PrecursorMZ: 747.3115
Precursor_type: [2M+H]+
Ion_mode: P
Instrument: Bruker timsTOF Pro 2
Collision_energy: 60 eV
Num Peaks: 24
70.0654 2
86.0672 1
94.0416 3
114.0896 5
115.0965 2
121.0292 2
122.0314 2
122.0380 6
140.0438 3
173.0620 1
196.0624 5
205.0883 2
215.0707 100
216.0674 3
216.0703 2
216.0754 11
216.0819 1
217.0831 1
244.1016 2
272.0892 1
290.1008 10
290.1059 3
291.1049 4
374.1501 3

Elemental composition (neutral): C20H23NO6
Output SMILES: Cc1oc(C(=O)N(CC(=O)O)C2CCOCC2)cc1COc1ccccc1
